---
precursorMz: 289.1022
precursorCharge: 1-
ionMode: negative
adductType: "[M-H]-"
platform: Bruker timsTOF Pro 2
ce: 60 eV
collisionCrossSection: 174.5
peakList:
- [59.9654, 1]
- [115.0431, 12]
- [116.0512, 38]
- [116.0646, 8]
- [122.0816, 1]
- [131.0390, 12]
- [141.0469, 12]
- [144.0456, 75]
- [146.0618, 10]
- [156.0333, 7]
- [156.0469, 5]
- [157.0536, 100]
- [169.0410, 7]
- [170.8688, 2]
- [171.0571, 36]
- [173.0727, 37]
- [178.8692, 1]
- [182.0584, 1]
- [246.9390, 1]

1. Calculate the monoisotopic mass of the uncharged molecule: 290.1089
2. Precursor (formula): C15H17N2O2S-
3. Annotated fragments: 173.0727 C10H9N2O-, 171.0571 C10H7N2O-, 157.0536 C10H7NO-, 144.0456 C9H6NO-, 116.0512 C8H6N-
4. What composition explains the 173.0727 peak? C10H9N2O-
5. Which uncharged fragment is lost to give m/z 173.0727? C5H8OS
6. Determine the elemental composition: C15H18N2O2S
7. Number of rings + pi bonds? 8
8. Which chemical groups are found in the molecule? amide; thioether; benzene ring; pyridine
9. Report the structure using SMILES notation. CSC(C)CC(=O)NCc1cc(=O)[nH]c2ccccc12
